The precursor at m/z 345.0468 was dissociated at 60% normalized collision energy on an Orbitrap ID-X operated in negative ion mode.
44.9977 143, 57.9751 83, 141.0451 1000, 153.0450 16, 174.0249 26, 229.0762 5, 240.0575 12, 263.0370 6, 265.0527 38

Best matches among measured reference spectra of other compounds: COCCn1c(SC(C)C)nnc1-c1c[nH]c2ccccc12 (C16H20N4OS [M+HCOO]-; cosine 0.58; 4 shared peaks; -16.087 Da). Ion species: [M+HCOO]-. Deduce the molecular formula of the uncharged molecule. C16H13ClN2S. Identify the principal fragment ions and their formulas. 57.9751 CNS-. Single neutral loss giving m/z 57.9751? C16H14ClNO2. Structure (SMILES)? NC(=S)c1cn(Cc2ccc(Cl)cc2)c2ccccc12.
